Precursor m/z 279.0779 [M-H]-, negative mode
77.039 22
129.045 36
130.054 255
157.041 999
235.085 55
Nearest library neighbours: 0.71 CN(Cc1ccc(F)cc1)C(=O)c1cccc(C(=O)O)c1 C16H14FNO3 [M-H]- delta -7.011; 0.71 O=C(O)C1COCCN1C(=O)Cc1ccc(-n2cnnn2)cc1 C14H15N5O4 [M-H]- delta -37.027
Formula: C16H12N2O3
Determine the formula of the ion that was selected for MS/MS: C16H11N2O3-
Give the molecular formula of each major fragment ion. 157.041 C9H5N2O-, 130.054 C8H6N2-, 129.045 C8H5N2-
Anyone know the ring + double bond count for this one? 12
SMILES: O=C(O)c1cccc(C(=O)Nc2ccc3[nH]ccc3c2)c1
MS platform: Bruker timsTOF Pro 2
Energy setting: 40 eV
CCS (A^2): 177.1
